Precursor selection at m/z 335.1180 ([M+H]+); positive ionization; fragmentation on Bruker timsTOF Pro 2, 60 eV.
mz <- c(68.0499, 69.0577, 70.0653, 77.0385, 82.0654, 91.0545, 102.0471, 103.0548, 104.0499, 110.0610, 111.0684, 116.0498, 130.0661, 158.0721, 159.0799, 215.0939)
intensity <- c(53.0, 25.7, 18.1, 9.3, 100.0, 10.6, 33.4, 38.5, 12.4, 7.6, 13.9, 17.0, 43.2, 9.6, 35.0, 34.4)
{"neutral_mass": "334.1100", "formula": "C15H18N4O3S", "smiles": "CS(=O)(=O)C1CCN(C(=O)Cn2cc(-c3ccccc3)nn2)C1"}
